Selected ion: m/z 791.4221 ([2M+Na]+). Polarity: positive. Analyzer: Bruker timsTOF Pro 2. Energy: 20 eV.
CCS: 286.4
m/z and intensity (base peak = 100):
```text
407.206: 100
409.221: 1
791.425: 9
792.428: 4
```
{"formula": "C21H28N4O3"}
